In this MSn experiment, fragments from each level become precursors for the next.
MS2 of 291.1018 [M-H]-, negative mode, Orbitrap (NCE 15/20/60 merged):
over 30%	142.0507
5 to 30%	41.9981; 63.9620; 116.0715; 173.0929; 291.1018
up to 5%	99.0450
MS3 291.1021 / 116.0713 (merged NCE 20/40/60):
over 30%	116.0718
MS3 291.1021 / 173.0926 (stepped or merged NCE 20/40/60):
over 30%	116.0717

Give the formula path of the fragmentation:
C11H19N2O5S-, minus C6H9NO3S gives C5H10NO2-
C11H19N2O5S-, minus C4H6O2S gives C7H13N2O3-
- So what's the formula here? C11H20N2O5S
- What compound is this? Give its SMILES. CC(C)C(NC(=O)N(C)C1CCS(=O)(=O)C1)C(=O)O
